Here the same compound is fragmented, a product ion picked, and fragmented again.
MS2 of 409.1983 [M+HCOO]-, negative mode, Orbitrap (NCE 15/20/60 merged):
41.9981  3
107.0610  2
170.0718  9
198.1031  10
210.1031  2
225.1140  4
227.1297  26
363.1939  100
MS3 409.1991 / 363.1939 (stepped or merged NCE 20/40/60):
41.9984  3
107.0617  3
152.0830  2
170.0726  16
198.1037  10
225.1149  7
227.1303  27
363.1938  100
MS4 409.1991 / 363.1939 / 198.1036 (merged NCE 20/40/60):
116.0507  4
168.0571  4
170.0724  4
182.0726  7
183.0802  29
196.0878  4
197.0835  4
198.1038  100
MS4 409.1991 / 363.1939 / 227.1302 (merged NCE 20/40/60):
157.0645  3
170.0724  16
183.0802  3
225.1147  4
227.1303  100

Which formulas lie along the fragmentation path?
C21H25N6O3-, minus CH2O2 gives C20H23N6O-, minus C8H11N3O gives C12H12N3-
C21H25N6O3-, minus CH2O2 gives C20H23N6O-, minus C7H8N2O gives C13H15N4-
Question: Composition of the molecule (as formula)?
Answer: C20H24N6O
Question: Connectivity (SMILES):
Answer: CC(C)(C(=O)N1CCC(c2nc(-c3ccccc3)n[nH]2)CC1)c1cnc[nH]1
